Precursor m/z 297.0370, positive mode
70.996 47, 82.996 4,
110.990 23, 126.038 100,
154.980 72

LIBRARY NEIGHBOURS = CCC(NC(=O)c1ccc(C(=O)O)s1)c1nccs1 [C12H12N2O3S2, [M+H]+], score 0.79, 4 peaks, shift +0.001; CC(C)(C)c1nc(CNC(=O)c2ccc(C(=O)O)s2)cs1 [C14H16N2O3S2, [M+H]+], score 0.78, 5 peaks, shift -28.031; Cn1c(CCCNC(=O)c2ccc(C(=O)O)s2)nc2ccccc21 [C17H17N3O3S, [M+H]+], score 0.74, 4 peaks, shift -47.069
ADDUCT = [M+H]+
CANDIDATE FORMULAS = C12H10ClFN4S (-0.5 ppm), C10H6F2N6OS (+1.8 ppm), C12H12N2O3S2 (+2.7 ppm), C7H12F4N2O2S2 (+7.1 ppm); 73 CHNOPSFCl formulas within 10 ppm
FORMULA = C12H12N2O3S2
RDBE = 8
SMILES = CCc1nc(CNC(=O)c2ccc(C(=O)O)s2)cs1
INSTRUMENT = Bruker timsTOF Pro 2
COLLISION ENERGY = 40 eV
CCS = 168.3
